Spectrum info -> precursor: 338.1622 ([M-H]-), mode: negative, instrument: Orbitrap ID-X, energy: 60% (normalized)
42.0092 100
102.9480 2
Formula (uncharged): C18H21N5O2. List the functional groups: benzene ring. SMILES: CCOc1cc(CNc2nnnn2C)ccc1OCc1ccccc1. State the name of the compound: N-[4-(benzyloxy)-3-ethoxybenzyl]-1-methyl-1H-tetrazol-5-amine.
